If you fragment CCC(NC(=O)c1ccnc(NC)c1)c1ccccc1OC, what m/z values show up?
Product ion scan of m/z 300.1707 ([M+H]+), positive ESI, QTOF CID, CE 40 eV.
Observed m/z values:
MZ=152.0826|INT=100 C7H10N3O+
MZ=121.0654|INT=14 C8H9O+
MZ=107.0608|INT=10 C6H7N2+
MZ=137.0590|INT=9
MZ=109.0766|INT=8 C6H9N2+
MZ=135.0558|INT=7 C7H7N2O+
MZ=121.0401|INT=6 C6H5N2O+
MZ=150.0667|INT=6 C7H8N3O+
MZ=91.0547|INT=6 C7H7+
MZ=80.0493|INT=5 C5H6N+
MZ=108.0684|INT=4 C6H8N2+
MZ=78.0336|INT=2 C5H4N+
CCS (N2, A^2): 180.7
